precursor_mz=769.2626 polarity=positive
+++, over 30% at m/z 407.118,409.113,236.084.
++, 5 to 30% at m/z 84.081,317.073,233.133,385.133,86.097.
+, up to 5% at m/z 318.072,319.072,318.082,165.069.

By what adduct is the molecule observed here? [2M+H]+
Give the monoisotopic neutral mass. 384.1274
Molecular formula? C18H25ClN2O3S
Major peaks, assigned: 86.097 C5H12N+; 84.081 C5H10N+
Tentative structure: O=C(Cc1ccccc1Cl)N1CCCC(S(=O)(=O)NC2CCCC2)C1
MS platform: Bruker timsTOF Pro 2
CE: 60 eV
CCS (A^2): 259.0
